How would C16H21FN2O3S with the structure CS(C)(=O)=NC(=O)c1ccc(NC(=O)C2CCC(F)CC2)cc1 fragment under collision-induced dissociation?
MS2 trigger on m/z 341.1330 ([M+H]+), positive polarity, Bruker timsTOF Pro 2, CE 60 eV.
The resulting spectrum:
183.0590=0.021|121.0282=0.029|120.0448=1.000|120.0115=0.089|
92.0495=0.531|81.0700=0.305|79.0541=0.063|79.0209=0.025|
78.0135=0.052|65.0386=0.069
CCS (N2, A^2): 190.9
